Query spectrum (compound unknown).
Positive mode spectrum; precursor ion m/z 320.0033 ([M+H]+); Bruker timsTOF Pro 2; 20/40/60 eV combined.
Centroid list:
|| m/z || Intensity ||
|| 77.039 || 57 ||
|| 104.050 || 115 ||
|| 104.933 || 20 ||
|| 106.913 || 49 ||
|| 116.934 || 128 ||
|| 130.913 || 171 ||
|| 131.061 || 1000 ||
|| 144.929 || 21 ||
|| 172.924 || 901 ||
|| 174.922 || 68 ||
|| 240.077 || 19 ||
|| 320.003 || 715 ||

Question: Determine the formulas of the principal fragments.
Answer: 172.924 C5H2BrO2+, 131.061 C8H7N2+, 116.934 C3H2Br+
Question: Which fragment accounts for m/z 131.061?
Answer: C8H7N2+
Question: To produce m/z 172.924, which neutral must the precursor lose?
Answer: C8H9N3
Question: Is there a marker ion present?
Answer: 77.039 = phenyl
Question: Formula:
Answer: C13H10BrN3O2
Question: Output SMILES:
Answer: O=C(NCc1nc2ccccc2[nH]1)c1ccoc1Br
